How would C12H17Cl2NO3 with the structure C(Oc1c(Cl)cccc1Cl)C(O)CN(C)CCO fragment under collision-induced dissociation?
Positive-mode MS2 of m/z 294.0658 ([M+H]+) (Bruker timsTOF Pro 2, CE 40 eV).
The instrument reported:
# + up to 5%
86.0600, 96.0809, 111.0000, 132.1019
# ++ 5 to 30%
70.0655, 71.0730, 74.0603, 82.0655, 84.0811, 86.0966, 98.0971, 100.0762, 102.0915, 114.0916, 116.1073
# +++ over 30%
88.0758
CCS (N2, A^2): 159.6
